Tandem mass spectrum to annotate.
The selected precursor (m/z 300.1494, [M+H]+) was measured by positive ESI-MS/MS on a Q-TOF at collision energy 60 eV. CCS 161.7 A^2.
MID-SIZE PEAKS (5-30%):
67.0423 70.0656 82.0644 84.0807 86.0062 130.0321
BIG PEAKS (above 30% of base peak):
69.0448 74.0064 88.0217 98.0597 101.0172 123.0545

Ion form [M+H]+; neutral M computed as 300.1494 - 1.0073 = 299.1421.
Candidates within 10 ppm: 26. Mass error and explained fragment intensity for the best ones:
C12H21N5O2S +1.8 ppm, 100%
C9H22FN5O3S -2.1 ppm, 93%
C7H22ClN9S +4.6 ppm, 93%
C10H20F3N5S +9.9 ppm, 93%
Note: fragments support C12H21N5O2S best. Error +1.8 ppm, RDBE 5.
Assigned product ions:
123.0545 C6H7N2O+, loss of C6H15N3OS
101.0172 C3H5N2S+, loss of C9H17N3O2
98.0597 C5H8NO+, loss of C7H14N4OS
82.0644 C5H8N+, loss of C7H14N4O2S
69.0448 C3H5N2+, loss of C9H17N3O2S
Structure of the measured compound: 2-({[4-(3-ethyl-1,2,4-thiadiazol-5-yl)morpholin-2-yl]methyl}(methyl)amino)acetamide, C12H21N5O2S, CCc1nsc(N2CCOC(CN(C)CC(N)=O)C2)n1.
